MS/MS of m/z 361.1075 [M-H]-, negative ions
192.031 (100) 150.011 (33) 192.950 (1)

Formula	C17H19ClN4O3
Smiles	Cc1nc(C(=O)N(CC(C)C(=O)O)C2CC2)nn1-c1ccc(Cl)cc1
Instrument	Bruker timsTOF Pro 2
Collision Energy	40 eV
Ccs	196.0
